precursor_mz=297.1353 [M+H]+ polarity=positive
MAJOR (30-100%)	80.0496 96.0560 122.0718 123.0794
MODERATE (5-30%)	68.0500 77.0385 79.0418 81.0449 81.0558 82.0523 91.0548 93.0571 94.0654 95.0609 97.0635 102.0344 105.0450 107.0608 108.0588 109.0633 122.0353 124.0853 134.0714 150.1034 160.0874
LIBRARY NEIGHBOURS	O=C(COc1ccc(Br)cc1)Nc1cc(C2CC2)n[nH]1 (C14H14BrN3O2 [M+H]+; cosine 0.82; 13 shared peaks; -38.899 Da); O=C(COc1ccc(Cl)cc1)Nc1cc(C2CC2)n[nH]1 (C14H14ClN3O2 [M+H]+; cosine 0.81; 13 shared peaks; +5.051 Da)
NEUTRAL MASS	296.1273
FORMULA	C16H16N4O2
PRECURSOR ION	C16H17N4O2+
DIAGNOSTIC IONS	77.0385 = phenyl
RDBE	11
NAME	2-(4-cyanophenoxy)-N-(3-cyclopropyl-1H-pyrazol-5-yl)propanamide
SMILES	c1c(C2CC2)n[nH]c1NC(=O)C(C)Oc1ccc(C#N)cc1
INSTRUMENT	Bruker timsTOF Pro 2
COLLISION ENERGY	60 eV
CCS	181.9
